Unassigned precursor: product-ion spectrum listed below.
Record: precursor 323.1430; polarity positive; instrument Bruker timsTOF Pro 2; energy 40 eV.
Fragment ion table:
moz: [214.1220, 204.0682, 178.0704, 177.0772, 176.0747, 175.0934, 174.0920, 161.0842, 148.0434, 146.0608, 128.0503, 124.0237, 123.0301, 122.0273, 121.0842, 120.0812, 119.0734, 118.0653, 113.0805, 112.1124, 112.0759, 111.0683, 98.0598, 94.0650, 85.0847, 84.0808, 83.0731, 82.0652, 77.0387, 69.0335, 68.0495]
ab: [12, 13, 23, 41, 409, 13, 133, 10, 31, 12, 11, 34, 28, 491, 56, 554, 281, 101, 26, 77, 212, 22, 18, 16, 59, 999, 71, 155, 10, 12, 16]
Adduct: [M+H]+
Neutral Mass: 322.1351
Precursor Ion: C16H23N2O3S+
Fragments: 122.0273 C3H8NO2S+; 120.0812 C8H10N+; 84.0808 C5H10N+
Diagnostic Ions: 84.0808 = tetrahydropyridinium (piperidine type)
Formula: C16H22N2O3S
Rdbe: 7
Groups: amide, sulfonamide, benzene ring, piperidine
Smiles: CCS(=O)(=O)N1CCC(C(=O)N2CCc3ccccc32)CC1
Name: 1-[1-(ethanesulfonyl)piperidine-4-carbonyl]-2,3-dihydro-1H-indole
